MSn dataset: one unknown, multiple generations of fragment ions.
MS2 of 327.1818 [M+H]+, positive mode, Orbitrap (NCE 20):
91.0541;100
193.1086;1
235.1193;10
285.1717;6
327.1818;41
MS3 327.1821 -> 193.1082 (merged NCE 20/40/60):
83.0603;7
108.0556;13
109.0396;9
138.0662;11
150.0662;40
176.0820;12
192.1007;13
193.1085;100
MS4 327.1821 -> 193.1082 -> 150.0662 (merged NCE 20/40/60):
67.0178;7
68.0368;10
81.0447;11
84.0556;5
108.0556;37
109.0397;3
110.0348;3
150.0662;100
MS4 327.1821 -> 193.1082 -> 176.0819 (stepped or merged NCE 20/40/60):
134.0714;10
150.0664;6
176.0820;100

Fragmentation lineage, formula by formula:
C18H23N4O2+ -(C9H10O)-> C9H13N4O+ -(C2H5N)-> C7H8N3O+
C18H23N4O2+ -(C9H10O)-> C9H13N4O+ -(H3N)-> C9H10N3O+
{"formula": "C18H22N4O2", "smiles": "c1cccc(COc2cc(C)nc(N3CCN(C(C)=O)CC3)n2)c1"}
